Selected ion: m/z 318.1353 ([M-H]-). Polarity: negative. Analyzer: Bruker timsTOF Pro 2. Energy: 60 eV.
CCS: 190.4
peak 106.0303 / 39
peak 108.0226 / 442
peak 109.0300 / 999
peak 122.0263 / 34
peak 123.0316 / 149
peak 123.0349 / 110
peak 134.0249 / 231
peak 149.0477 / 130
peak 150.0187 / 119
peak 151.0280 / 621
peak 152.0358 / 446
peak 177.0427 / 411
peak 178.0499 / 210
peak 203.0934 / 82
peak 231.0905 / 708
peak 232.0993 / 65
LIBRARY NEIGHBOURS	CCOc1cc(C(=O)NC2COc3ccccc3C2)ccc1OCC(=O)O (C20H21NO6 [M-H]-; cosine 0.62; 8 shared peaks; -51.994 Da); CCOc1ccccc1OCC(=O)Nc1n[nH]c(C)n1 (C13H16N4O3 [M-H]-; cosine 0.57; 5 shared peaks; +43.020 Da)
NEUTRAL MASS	319.1420
CANDIDATE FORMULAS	C8H23F2N7S2 (+0.4 ppm), C18H25NS2 (-0.8 ppm), C9H23ClFN5O4 (+1.0 ppm), C17H21NO5 (+1.9 ppm), C10H24ClF2N5S (+5.3 ppm); 34 CHNOPSFCl formulas within 10 ppm
FORMULA	C17H21NO5
PRECURSOR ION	C17H20NO5-
FRAGMENTS	232.0993 C13H14NO3-; 231.0905 C13H13NO3-; 178.0499 C9H8NO3-; 177.0427 C9H7NO3-
SMILES	CCOc1cc(C(=O)NC2CC=CCC2)ccc1OCC(=O)O
NAME	2-{4-[(cyclohex-3-en-1-yl)carbamoyl]-2-ethoxyphenoxy}acetic acid
